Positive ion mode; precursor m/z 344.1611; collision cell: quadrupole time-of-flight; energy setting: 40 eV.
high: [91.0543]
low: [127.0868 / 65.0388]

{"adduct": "[M+H]+", "formula": "C18H21N3O4", "fragments": "91.0543 C7H7+", "diagnostic_ions": "91.0543 = benzyl/tropylium", "smiles": "Cc1cc(CN(C)C(=O)C2COCC(=O)N2Cc2ccccc2)no1"}
